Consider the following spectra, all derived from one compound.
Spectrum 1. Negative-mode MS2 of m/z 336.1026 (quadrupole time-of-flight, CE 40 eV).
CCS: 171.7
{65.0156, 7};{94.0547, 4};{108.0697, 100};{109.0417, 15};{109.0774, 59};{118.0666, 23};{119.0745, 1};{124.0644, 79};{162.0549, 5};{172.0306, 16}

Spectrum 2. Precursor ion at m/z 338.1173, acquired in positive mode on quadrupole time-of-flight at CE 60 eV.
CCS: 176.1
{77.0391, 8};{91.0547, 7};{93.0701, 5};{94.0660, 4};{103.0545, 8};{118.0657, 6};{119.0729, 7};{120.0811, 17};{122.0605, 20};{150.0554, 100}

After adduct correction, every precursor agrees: 337.1099 from 336.1026 as [M-H]-; 337.1100 from 338.1173 as [M+H]+.
formula: C15H19N3O4S
fragments: from the [M-H]- precursor, 172.0306 C6H8N2O2S-; 118.0666 C8H8N-; 109.0774 C6H9N2-; 108.0697 C6H8N2-; 65.0156 C3HN2-
smiles: c1c(C(=O)O)ccc(CC)c1NS(=O)(=O)c1c[nH]c(C(C)C)n1
name: 4-ethyl-3-[2-(propan-2-yl)-1H-imidazole-4-sulfonamido]benzoic acid
